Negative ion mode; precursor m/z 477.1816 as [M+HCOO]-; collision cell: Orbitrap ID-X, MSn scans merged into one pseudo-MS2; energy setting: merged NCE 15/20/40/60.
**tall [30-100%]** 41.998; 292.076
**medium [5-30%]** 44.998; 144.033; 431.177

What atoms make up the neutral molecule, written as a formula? C21H28N4O4S. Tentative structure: O=C(NC1CCCCCC1)c1nnc(-c2ccc(S(=O)(=O)N3CCCCC3)cc2)o1. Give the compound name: N-CYCLOHEPTYL-5-[4-(PIPERIDINE-1-SULFONYL)PHENYL]-1,3,4-OXADIAZOLE-2-CARBOXAMIDE.
